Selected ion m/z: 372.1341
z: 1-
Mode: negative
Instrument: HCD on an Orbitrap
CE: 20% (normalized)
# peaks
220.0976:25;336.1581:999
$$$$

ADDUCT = [M+Cl]-
NEUTRAL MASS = 337.1651
FORMULA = C17H19N7O
FRAGMENTS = 336.1581 C17H18N7O-
SMILES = CCn1nnnc1-c1cccc(NC(=O)c2cnc3n2CCCC3)c1
